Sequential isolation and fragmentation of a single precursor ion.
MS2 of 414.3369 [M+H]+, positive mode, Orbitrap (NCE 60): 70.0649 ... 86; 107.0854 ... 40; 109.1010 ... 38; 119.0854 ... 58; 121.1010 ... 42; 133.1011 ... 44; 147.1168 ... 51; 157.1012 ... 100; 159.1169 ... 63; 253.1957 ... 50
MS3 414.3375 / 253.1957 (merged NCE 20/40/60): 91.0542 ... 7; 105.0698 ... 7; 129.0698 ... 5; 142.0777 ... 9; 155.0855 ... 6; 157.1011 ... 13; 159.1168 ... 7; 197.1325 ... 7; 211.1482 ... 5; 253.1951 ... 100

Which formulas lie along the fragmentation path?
C27H44NO2+, minus C8H19NO2 gives C19H25+
Q: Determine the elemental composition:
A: C27H43NO2
Q: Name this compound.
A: solasodine
Q: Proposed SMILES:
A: C1C2OC3(CCC(C)CN3)C(C)C2C2(C)CCC3C(CC=C4CC(O)CCC43C)C12
